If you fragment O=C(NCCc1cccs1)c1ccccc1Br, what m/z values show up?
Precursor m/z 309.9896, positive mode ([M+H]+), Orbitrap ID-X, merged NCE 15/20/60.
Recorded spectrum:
'44.0129' '4'; '44.9792' '4'; '67.0539' '11'; '78.0460' '3'; '94.0410' '12'; '95.0488' '8'; '111.0260' '60'; '172.9595' '6'; '182.9439' '88'; '199.9705' '100';
'309.9899' '21'
